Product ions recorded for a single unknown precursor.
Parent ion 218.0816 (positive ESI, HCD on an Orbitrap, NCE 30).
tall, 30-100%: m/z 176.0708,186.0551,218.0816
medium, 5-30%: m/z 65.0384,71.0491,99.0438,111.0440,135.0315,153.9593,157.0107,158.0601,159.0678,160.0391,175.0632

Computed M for [M+H-H2O]+: 218.0816 + 17.0033 = 235.0849
Exam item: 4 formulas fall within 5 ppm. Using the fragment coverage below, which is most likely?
C12H13NO4 +1.8 ppm, 91%
C10H15F2NOS +2.8 ppm, 2%
C9H14FNO5 -3.0 ppm, 12%
Result: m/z 159.0678 explained (C10H9NO+, C12H13NO4); not explained (C9H14FNO5).
Fragment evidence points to C12H13NO4; deviation +1.8 ppm, 7 rings plus double bonds.
Going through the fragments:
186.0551 C11H8NO2+, loss of methanol (CH4O)
176.0708 C10H10NO2+, loss of C2H2O
175.0632 C10H9NO2+, loss of C2H3O
160.0391 C9H6NO2+, loss of C3H6O
159.0678 C10H9NO+, loss of C2H3O2
158.0601 C10H8NO+, loss of C2H4O2
135.0315 C7H5NO2+, loss of C5H7O
99.0438 C5H7O2+, loss of C7H5NO
65.0384 C5H5+, loss of C7H7NO3
Superclass/class: Benzenoids > Phenols > 1-hydroxy-2-unsubstituted benzenoids
The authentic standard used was 3-(4-HYDROXYPHENYL)-4,5-DIHYDRO-5-ISOXAZOLE-ACETIC ACID METHYL ESTER, C12H13NO4, SMILES COC(=O)CC1CC(c2ccc(O)cc2)=NO1.
Stereochemical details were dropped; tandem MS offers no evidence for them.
